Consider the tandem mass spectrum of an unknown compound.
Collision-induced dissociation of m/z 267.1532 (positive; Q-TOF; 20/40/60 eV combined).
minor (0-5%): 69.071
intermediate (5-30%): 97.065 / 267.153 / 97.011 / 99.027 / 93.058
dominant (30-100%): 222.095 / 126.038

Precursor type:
[M+H]+
Neutral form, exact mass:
266.1453
Give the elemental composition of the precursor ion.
C14H23N2OS+
What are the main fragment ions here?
222.095 C12H16NOS+, 126.038 C6H8NS+, 99.027 C5H7S+, 97.065 C6H9O+, 97.011 C5H5S+
Which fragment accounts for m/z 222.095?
C12H16NOS+
Which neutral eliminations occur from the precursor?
C2H7N (dimethylamine or ethylamine) to 222.095
Predicted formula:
C14H22N2OS
RDBE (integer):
5
Structure, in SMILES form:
CN(C)C(CNC(=O)C1CCCC1)c1ccsc1
